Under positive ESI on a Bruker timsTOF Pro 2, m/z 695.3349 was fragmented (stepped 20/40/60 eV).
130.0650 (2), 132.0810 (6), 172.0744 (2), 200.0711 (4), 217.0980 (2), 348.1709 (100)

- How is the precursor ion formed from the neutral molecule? [2M+H]+
- What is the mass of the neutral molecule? 347.1634
- State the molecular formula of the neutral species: C21H21N3O2
- MS2 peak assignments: 348.1709 C21H22N3O2+; 200.0711 C12H10NO2+; 132.0810 C9H10N+
- Structure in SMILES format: Cc1c(C(=O)NCC2CC2c2cccnc2)c2ccccc2n(C)c1=O
